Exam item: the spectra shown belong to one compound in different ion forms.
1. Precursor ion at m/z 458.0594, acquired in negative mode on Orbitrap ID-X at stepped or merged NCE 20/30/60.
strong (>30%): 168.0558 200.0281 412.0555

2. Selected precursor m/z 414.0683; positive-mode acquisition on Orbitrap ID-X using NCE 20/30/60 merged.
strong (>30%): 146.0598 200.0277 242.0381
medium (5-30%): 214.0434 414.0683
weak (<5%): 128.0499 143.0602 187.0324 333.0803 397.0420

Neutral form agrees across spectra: 413.0612 from 458.0594 as [M+HCOO]-, 413.0610 from 414.0683 as [M+H]+.
Molecular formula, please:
C18H15N5O3S2
Fragment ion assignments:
from the [M+H]+ precursor, 242.0381 C12H8N3OS+, 214.0434 C11H8N3S+, 200.0277 C10H6N3S+
Best-matching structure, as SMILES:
NS(=O)(=O)c1ccc(NC(=O)CSc2nnc3ccc4ccccc4n23)cc1
